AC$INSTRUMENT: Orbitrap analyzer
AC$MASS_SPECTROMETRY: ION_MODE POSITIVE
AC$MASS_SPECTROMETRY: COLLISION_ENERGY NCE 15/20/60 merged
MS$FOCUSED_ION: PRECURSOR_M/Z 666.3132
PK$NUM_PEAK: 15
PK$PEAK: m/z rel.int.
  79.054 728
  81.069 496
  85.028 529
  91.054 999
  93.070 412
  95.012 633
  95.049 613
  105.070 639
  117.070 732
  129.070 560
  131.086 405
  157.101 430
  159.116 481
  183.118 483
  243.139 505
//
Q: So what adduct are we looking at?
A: [M+H]+
Q: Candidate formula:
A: C33H47NO13
Q: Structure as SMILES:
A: CC1CC=CC=CC=CC=CC(OC2OC(C)C(O)C(N)C2O)CC2OC(O)(CC(O)CC3OC3C=CC(=O)O1)CC(O)C2C(=O)O
Q: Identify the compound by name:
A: Natamycin
